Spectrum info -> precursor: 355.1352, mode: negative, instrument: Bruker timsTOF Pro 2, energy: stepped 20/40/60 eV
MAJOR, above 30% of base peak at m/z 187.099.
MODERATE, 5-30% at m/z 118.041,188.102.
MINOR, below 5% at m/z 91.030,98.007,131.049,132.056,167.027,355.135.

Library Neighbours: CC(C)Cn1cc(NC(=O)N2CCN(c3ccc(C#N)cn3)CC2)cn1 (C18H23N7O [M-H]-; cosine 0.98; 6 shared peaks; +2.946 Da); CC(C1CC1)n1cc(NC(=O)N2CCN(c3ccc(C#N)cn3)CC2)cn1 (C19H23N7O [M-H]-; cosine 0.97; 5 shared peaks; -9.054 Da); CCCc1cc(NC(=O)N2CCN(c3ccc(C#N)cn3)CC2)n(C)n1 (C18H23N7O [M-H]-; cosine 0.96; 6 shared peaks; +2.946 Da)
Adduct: [M-H]-
Formula: C17H20N6OS
Smiles: Cc1csc(C(C)NC(=O)N2CCN(c3ccc(C#N)cn3)CC2)n1
